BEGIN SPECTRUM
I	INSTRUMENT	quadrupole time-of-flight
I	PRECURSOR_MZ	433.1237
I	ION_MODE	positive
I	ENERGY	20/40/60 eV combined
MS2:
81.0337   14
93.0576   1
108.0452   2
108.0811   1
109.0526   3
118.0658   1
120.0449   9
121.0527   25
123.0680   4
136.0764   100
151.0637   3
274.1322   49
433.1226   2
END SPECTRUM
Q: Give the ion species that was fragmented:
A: [M+H]+
Q: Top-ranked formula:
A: C21H21FN2O5S
Q: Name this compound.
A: N-[(furan-2-yl)methyl]-2-[N-(2-methoxyphenyl)-4-fluorobenzenesulfonamido]-N-methylacetamide
Q: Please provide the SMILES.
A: c1(S(=O)(=O)N(CC(=O)N(C)Cc2ccco2)c2ccccc2OC)ccc(F)cc1
